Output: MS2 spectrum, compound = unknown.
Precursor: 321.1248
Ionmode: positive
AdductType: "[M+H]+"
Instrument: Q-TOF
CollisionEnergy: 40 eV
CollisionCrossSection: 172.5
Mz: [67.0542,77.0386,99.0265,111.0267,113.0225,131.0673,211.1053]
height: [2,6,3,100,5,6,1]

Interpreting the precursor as [M+H]+ gives M = 321.1248 - 1.0073, i.e. 320.1175 Da.
Accurate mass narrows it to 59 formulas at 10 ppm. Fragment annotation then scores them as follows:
C16H23ClF2S -0.6 ppm, 100%
C14H19F3N2OS +1.6 ppm, 100%
C12H16N8OS +2.3 ppm, 100%
Equal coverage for C14H19F3N2OS and C16H23ClF2S in the MS/MS; the formula we report is C14H19F3N2OS (+1.6 ppm, RDBE 5).
Consistent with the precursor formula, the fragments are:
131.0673 C7H9F2+, loss of C7H11FN2OS
111.0267 C6H7S+, loss of C8H13F3N2O
77.0386 C6H5+, loss of C8H15F3N2OS
Which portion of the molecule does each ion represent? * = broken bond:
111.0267 *CCc1cccs1
Identified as C1CC(NC(=O)NCCc2cccs2)CCC1C(F)(F)F (molecular formula C14H19F3N2OS).
